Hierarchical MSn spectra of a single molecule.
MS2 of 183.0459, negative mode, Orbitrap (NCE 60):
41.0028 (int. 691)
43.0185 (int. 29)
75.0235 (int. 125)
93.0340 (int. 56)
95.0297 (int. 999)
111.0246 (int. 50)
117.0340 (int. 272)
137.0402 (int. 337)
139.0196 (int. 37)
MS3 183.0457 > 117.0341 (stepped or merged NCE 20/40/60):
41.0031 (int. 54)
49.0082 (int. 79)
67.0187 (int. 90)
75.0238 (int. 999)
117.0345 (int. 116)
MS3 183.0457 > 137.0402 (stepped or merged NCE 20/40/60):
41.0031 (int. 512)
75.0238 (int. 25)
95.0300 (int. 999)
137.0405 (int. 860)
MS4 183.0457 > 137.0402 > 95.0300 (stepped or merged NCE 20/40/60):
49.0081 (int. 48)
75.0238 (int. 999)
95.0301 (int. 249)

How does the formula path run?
C9H8FO3- -(CH3FO2)-> C8H5O-
C9H8FO3- -(CH2O2)-> C8H6FO- -(C2H2O)-> C6H4F-
1. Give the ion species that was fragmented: [M-H]-
2. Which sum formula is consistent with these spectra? C9H9FO3
3. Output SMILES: CC(O)(C(=O)O)c1ccc(F)cc1
